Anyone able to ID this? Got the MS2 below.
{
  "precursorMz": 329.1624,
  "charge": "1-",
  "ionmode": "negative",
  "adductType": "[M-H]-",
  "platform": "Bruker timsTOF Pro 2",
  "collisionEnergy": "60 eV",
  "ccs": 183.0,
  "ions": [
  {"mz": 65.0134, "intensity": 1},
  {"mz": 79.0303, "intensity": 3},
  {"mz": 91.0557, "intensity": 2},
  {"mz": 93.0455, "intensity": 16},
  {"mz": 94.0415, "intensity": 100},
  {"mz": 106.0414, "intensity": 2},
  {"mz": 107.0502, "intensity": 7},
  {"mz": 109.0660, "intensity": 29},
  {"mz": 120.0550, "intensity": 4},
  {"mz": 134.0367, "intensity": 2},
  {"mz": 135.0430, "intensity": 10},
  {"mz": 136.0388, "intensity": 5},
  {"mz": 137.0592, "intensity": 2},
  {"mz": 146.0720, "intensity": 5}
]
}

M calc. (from [M-H]-): 329.1624 + 1.0073 = 330.1697 Da
Of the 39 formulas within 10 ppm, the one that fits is C17H22N4O3 (+1.5 ppm, RDBE 9).
Which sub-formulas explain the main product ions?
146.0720 C8H8N3-, loss of C9H13NO3
136.0388 C7H6NO2-, loss of C10H15N3O
120.0550 C6H6N3-, loss of C11H15NO3
109.0660 C7H9O-, loss of C10H12N4O2
107.0502 C7H7O-, loss of C10H14N4O2
94.0415 C4H4N3-, loss of C13H17NO3
93.0455 C5H5N2-, loss of C12H16N2O3
Product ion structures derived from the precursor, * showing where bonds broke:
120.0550 *CC(*)Nc1ccncn1
109.0660 *c1c(C)oc(C)c1C
107.0502 *c1c(C)oc(C)c1C
94.0415 *Nc1ccncn1
Our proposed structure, Cc1oc(C)c(C(=O)NC2CCOCC2Nc2ccncn2)c1C, matches the formula C17H22N4O3.
